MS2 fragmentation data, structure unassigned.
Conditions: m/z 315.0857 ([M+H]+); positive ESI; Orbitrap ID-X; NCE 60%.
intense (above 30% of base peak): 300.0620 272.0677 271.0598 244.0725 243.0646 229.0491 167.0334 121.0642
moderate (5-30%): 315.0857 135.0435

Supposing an [M+H]+ ion, M works out to 315.0857 - 1.0073 = 314.0784 Da.
Mass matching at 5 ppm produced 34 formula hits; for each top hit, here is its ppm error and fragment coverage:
C12H15ClN4O4 +0.8 ppm, 100%
C15H16F2O3S -1.3 ppm, 100%
C11H15N4O5P +1.3 ppm, 100%
C17H14O6 -2.0 ppm, 100%
Tied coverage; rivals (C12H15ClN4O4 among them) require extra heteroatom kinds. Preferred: C17H14O6, -2.0 ppm, RDBE 11.
What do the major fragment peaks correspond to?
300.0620 C16H12O6+, loss of a methyl radical (CH3)
272.0677 C15H12O5+, loss of C2H3O
271.0598 C15H11O5+, loss of C2H4O
243.0646 C14H11O4+, loss of C3H4O2
167.0334 C8H7O4+, loss of C9H8O2
135.0435 C8H7O2+, loss of C9H8O4
Hit: Kaempferol-7,4'-dimethyl ether, C17H14O6, COc1ccc(-c2oc3cc(OC)cc(O)c3c(=O)c2O)cc1
Assign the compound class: Phenylpropanoids and polyketides > Flavonoids
